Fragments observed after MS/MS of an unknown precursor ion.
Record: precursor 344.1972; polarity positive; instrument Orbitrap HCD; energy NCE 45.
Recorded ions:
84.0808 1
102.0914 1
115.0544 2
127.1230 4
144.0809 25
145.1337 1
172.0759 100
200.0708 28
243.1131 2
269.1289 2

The [M+H]+ assignment implies a neutral mass of 344.1972 - 1.0073 = 343.1899 Da.
Filtering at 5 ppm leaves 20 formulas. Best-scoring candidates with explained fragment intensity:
C10H27FN7O3P +0.6 ppm, 84%
C19H25N3O3 +1.0 ppm, 100%
C9H23F2N9O3 +2.1 ppm, 99%
C13H26N7O2P +4.0 ppm, 24%
Highest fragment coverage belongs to C19H25N3O3, which deviates by +1.0 ppm and has RDBE 9.
Taking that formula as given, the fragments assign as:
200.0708 C12H10NO2+, loss of C7H16N2O
172.0759 C11H10NO+, loss of C8H16N2O2
144.0809 C10H10N+, loss of C9H16N2O3
127.1230 C7H15N2+, loss of C12H11NO3
These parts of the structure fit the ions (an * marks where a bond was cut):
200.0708 *C(=O)c1c(C)c(=O)n(C)c2ccccc12
172.0759 *c1c(C)c(=O)n(C)c2ccccc12
127.1230 *C(C)CN1CCN(*)CC1
The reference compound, Cc1c(C(=O)N2CCN(CC(C)O)CC2)c2ccccc2n(C)c1=O, has the formula C19H25N3O3.
